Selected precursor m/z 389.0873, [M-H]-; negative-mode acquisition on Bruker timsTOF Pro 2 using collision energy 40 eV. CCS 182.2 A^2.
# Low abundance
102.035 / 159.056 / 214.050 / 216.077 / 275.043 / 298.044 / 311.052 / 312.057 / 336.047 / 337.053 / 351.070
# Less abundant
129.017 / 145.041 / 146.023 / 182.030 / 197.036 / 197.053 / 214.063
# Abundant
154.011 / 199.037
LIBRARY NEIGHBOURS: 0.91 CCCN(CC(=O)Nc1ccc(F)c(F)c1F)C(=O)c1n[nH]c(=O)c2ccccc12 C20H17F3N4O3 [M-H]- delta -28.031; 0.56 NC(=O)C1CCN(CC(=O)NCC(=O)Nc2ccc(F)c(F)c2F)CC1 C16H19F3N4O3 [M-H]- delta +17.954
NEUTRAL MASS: 390.0940
CANDIDATE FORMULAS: C18H13F3N4O3 (+1.5 ppm), C8H20ClF4N6O3P (-3.4 ppm), C12H15F5N4O5 (-4.3 ppm), C18H16ClF5N2 (+6.0 ppm), C13H11F5N8O (-7.7 ppm); 181 CHNOPSFCl formulas within 10 ppm
FORMULA: C18H13F3N4O3
GROUPS: amide, benzene ring, aryl fluoride
SMILES: CN(CC(=O)Nc1ccc(F)c(F)c1F)C(=O)c1n[nH]c(=O)c2ccccc12
